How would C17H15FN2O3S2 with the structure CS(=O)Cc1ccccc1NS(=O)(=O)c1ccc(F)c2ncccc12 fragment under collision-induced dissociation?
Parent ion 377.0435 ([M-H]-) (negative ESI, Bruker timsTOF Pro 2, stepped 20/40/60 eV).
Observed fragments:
Peak m/z;Height (%);label
146.0411;6;C9H5FN-
247.0674;11;
249.0834;100;
250.0904;63;
263.0621;10;
295.0348;37;C16H8FN2OS-
314.0525;26;C16H11FN2O2S-
377.0421;53;C17H14FN2O3S2-
